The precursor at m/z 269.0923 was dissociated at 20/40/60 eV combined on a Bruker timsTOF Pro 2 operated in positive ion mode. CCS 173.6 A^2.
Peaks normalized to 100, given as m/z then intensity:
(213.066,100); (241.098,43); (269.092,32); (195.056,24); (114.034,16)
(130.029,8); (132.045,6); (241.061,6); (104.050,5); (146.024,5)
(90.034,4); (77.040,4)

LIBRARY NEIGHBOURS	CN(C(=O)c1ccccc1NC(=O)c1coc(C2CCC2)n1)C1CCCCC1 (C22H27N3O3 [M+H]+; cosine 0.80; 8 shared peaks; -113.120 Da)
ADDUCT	[M+H-CH3OH]+
CANDIDATE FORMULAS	C16H16N2O4 (+0.8 ppm), C11H16F4N2O3 (+5.1 ppm), C10H18F2N2O6 (-6.8 ppm), C14H15F3N2O2 (+8.9 ppm); 43 CHNOPSFCl formulas within 10 ppm
FORMULA	C16H16N2O4
DIAGNOSTIC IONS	77.040 = phenyl
GROUPS	ester; amide; methoxy; benzene ring
SMILES	C1CCC1c1nc(C(=O)Nc2ccccc2C(=O)OC)co1
